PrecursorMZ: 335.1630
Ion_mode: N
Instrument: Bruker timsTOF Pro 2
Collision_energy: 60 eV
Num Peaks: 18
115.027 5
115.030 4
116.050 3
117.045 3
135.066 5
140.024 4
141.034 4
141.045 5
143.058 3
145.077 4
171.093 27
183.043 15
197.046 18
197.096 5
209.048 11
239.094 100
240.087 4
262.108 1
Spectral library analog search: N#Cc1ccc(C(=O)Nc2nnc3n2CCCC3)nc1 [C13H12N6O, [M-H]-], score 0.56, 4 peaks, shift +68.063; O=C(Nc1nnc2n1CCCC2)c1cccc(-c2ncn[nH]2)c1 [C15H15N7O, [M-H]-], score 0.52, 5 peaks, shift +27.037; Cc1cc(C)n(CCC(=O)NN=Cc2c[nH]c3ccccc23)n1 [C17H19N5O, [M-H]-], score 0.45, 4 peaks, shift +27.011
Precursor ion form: [M-H]-
Neutral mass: 336.1699
Which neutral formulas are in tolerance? C15H29FN2OS2 (-0.8 ppm), C18H20N6O (+1.2 ppm), C18H28N2S2 (+2.6 ppm), C15H26F2N2O2S (+5.9 ppm), C14H26ClFN4O2 (-7.6 ppm); 41 CHNOPSFCl formulas within 10 ppm
Empirical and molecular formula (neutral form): C18H20N6O
What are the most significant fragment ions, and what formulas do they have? 239.094 C13H11N4O-, 209.048 C11H5N4O-, 171.093 C11H11N2-, 141.045 C9H5N2-, 135.066 C6H7N4-
Rings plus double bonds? 12
Best-matching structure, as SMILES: Cn1c(NC(=O)c2ccc(N3CCCC3)c(C#N)c2)nnc1C1CC1
